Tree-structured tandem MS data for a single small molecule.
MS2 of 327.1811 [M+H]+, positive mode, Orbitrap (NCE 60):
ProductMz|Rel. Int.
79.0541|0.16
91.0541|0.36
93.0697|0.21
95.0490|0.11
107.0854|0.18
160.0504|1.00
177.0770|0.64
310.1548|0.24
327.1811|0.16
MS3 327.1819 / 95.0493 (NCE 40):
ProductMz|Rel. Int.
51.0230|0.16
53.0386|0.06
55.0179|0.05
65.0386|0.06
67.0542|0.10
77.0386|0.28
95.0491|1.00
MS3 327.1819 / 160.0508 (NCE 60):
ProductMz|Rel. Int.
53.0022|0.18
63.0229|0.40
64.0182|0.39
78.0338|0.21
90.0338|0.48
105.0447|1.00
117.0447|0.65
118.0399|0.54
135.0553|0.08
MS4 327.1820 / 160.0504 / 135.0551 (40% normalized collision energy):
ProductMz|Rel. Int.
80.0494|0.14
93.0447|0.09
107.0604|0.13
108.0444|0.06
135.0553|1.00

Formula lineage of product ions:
C18H23N4O2+, minus C12H16N4O gives C6H7O+
C18H23N4O2+, minus C10H17NO gives C8H6N3O+
1. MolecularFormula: C18H22N4O2
2. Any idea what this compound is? Peficitinib
3. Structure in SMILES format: NC(=O)c1cnc2[nH]ccc2c1NC1C2CC3CC1CC(O)(C3)C2
